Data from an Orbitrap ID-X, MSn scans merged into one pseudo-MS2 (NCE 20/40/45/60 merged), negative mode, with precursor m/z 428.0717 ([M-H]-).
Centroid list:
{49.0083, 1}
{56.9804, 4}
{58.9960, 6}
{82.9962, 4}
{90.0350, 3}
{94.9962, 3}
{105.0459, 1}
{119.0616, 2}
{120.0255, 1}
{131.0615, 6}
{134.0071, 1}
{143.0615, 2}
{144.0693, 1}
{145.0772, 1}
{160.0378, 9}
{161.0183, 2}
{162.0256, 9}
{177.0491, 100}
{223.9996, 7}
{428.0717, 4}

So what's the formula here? C18H18F3N3O2S2. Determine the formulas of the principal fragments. 223.9996 C7H5F3NO2S-; 177.0491 C9H9N2S-; 162.0256 C8H6N2S-; 90.0350 C6H4N-; 82.9962 C4H3S-. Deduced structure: n1(CCNS(=O)(=O)c2cccc(C(F)(F)F)c2)nc(C)c(-c2ccsc2)c1C.
